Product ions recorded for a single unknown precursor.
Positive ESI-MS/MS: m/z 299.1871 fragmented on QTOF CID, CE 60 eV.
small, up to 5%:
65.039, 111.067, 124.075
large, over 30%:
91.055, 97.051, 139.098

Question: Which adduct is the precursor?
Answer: [M+H]+
Question: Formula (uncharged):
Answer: C17H22N4O
Question: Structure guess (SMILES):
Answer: CCCC(C(=O)Nc1nnc2n1CCCC2)c1ccccc1
